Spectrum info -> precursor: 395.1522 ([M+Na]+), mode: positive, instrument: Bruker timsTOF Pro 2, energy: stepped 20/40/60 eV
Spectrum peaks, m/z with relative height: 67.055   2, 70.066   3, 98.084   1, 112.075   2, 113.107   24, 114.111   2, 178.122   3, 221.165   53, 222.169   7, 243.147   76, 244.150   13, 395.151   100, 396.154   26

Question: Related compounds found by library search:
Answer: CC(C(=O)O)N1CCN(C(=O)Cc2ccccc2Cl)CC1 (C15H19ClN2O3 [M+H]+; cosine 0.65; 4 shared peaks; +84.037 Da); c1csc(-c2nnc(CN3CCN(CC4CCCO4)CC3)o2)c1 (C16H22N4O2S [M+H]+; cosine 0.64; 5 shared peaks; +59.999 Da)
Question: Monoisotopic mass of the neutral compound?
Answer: 372.1620
Question: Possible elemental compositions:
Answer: C19H24N4O2S (+2.6 ppm), C15H30ClFN2O3S (-5.3 ppm), C12H25FN4O8 (-7.2 ppm), C13H29N2O8P (-8.5 ppm), C19H27F2O3P (-9.7 ppm); 82 CHNOPSFCl formulas within 10 ppm
Question: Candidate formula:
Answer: C19H24N4O2S
Question: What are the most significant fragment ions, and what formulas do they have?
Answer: 243.147 C13H20N2NaO+, 221.165 C13H21N2O+, 113.107 C6H13N2+
Question: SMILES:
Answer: CC(c1nc(-c2cccs2)no1)N1CCN(C(=O)CC2C=CCC2)CC1
